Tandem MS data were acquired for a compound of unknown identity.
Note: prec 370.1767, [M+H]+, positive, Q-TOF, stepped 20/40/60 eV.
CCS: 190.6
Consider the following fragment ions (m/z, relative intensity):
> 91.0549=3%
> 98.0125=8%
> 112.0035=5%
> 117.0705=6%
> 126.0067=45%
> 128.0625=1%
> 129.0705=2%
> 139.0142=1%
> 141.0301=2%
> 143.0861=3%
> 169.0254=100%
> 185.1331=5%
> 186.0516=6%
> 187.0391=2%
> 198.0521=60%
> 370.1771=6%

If [M+H]+ is correct, the neutral compound is 370.1767 - 1.0073 = 369.1694 Da.
Candidate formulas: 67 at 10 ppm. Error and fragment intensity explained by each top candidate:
C13H29ClN5O3P -0.6 ppm, 90%
C20H23N3O4 +1.5 ppm, 97%
C17H24FN3O5 -1.6 ppm, 99%
C18H25F2N3OS +2.1 ppm, 97%
C8H23F4N9OS +3.2 ppm, 94%
Fragment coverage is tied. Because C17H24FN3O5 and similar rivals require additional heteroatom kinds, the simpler C20H23N3O4 is chosen (+1.5 ppm; RDBE 11).
Annotated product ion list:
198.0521 C7H8N3O4+, loss of C13H16
169.0254 C6H5N2O4+, loss of C14H19N
126.0067 C4H2N2O3+, loss of C16H22NO
117.0705 C9H9+, loss of C11H15N3O4
98.0125 C3H2N2O2+, loss of C17H22NO2
Which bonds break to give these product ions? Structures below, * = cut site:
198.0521 *CN(*)C(=O)c1[nH]c(=O)[nH]c(=O)c1OC
169.0254 *C(=O)c1[nH]c(=O)[nH]c(=O)c1OC
126.0067 *Oc1c(*)[nH]c(=O)[nH]c1=O
So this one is 5-methoxy-6-{1-phenyl-2-azaspiro[3.5]nonane-2-carbonyl}-1,2,3,4-tetrahydropyrimidine-2,4-dione, C20H23N3O4, with SMILES COc1c(C(=O)N2CC3(CCCCC3)C2c2ccccc2)[nH]c(=O)[nH]c1=O.
